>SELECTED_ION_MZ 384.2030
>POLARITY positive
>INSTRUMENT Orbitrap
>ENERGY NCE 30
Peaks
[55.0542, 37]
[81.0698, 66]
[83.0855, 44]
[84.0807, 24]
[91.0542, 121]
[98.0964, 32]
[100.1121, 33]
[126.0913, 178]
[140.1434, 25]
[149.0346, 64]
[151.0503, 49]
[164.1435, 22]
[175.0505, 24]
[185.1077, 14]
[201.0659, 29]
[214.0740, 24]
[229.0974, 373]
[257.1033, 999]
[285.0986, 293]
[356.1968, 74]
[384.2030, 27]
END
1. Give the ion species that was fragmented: [M+H]+
2. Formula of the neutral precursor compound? C20H25N5O3
3. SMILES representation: CC1CCCN(C(=O)C(Cc2cn(-c3cncc(C(=O)O)c3)nn2)C2CC2)C1
